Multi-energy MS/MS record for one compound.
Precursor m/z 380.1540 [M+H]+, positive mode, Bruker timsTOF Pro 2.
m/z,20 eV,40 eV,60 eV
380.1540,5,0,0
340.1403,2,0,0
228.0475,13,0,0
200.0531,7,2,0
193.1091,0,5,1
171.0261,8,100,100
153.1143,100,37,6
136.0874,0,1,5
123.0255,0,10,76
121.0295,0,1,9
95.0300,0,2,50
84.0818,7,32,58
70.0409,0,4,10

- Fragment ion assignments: 228.0475 C10H8F2NO3+; 171.0261 C8H5F2O2+; 84.0818 C5H10N+
- Anyone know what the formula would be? C17H19F2N5O3
- Propose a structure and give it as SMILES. O=C(NCC(=O)N1CCCCC1c1nc[nH]n1)c1ccccc1OC(F)F
